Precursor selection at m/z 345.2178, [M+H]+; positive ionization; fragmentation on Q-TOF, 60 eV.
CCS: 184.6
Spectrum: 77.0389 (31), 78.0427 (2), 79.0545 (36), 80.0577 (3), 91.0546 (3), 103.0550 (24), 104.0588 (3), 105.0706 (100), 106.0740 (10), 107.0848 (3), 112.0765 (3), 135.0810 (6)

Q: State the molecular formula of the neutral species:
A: C20H28N2O3
Q: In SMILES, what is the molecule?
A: COc1ccc(C)cc1CN(C)C(=O)C1CCN(C(=O)C2CC2)CC1
